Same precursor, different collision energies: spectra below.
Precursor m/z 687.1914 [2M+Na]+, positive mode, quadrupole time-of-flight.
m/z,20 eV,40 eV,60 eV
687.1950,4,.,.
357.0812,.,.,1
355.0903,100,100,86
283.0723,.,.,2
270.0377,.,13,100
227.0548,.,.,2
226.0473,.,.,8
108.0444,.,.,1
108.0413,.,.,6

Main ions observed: 355.0903 C16H16N2NaO6+
Chemical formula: C16H16N2O6
Annotated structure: CN(CCC(=O)O)C(=O)c1ncoc1-c1ccc2c(c1)OCCO2
